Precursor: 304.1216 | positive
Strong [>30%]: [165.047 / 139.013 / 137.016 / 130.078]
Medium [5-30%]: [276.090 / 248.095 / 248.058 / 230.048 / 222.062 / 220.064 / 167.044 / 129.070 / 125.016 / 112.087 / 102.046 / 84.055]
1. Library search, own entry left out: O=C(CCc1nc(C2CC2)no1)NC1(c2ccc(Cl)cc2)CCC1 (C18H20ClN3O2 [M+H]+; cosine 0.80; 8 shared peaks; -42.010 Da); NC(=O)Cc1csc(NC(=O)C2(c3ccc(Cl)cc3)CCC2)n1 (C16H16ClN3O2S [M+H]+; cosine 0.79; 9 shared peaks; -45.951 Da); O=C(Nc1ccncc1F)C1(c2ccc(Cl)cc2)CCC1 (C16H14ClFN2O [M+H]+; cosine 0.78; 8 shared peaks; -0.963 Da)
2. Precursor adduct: [M+H]+
3. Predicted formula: C16H18ClN3O
4. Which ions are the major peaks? 165.047 C10H10Cl+, 137.016 C8H6Cl+, 130.078 C10H10+, 129.070 C10H9+, 112.087 C5H10N3+
5. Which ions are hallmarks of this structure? 125.016 = chlorobenzyl
6. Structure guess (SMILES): CCn1nccc1NC(=O)C1(c2ccc(Cl)cc2)CCC1
7. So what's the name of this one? 1-(4-chlorophenyl)-N-(1-ethyl-1H-pyrazol-5-yl)cyclobutane-1-carboxamide
8. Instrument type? Bruker timsTOF Pro 2
9. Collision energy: 40 eV
10. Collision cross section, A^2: 171.1
